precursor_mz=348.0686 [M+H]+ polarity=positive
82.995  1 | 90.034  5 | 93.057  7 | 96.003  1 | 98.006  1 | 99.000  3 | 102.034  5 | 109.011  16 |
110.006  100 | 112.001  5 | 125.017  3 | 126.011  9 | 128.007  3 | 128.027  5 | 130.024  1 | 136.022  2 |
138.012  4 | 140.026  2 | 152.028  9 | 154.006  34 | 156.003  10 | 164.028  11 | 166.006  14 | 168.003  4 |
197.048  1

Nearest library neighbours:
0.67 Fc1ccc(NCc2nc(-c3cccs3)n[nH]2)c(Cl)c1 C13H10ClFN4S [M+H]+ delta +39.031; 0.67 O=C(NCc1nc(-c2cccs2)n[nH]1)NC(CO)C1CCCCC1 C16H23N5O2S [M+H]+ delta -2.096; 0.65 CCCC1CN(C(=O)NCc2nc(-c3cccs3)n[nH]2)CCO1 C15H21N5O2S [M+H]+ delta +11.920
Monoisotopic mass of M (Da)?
347.0608
Possible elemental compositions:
C15H14ClN5OS (+1.6 ppm), C11H22ClNO5S2 (-4.2 ppm), C20H10FNO4 (+5.6 ppm); 101 CHNOPSFCl formulas within 10 ppm
What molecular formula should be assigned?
C15H14ClN5OS
Precursor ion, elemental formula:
C15H15ClN5OS+
Assign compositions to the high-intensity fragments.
164.028 C7H6N3S+; 154.006 C7H5ClNO+; 152.028 C6H6N3S+; 126.011 C6H5ClN+; 90.034 C6H4N+
Which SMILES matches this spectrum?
CNC(=O)c1ccc(NCc2nc(-c3cccs3)n[nH]2)cc1Cl
Instrument:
Bruker timsTOF Pro 2
CE:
60 eV
Collision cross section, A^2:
185.5
